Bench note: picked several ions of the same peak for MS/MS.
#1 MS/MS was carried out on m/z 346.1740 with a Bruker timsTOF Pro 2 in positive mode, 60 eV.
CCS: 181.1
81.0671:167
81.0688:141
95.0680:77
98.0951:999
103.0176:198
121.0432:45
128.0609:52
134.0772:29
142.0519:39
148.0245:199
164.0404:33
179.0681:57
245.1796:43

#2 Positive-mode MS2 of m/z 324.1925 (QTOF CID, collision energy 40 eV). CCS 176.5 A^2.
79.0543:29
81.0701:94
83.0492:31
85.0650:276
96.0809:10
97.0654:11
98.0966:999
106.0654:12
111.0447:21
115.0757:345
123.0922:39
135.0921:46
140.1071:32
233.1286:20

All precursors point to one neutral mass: 323.1848 from 346.1740 as [M+Na]+, 323.1852 from 324.1925 as [M+H]+.
- Suggest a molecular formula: C16H25N3O4
- Main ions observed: from the [M+H]+ precursor, 135.0921 C8H11N2+; 115.0757 C6H11O2+; 98.0966 C6H12N+; 85.0650 C5H9O+; 81.0701 C6H9+
- Proposed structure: COC1(c2nc(C3(NC(C)=O)CCCCC3)no2)CCOCC1
- Compound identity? N-{1-[5-(4-methoxyoxan-4-yl)-1,2,4-oxadiazol-3-yl]cyclohexyl}acetamide
